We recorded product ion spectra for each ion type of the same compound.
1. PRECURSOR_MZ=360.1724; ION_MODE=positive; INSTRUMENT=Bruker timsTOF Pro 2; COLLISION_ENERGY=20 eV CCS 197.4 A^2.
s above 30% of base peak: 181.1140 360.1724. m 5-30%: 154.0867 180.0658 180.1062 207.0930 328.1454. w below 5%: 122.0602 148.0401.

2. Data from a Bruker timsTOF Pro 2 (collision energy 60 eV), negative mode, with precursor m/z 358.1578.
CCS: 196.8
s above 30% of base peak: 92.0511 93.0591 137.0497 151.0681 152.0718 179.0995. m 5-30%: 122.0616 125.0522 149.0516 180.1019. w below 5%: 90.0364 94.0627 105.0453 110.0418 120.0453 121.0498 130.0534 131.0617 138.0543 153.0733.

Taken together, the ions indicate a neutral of 359.1651 from 360.1724 as [M+H]+, 359.1651 from 358.1578 as [M-H]-.
{"formula": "C19H22FN3O3", "fragments": "from the [M-H]- precursor, 179.0995 C10H12FN2-, 152.0718 C8H10NO2-, 151.0681 C8H8FN2-, 122.0616 C7H8NO-, 92.0511 C6H6N-", "smiles": "COC(=O)c1c(C)[nH]c(C(=O)Nc2cc(F)cc(N3CCCC3)c2)c1C"}
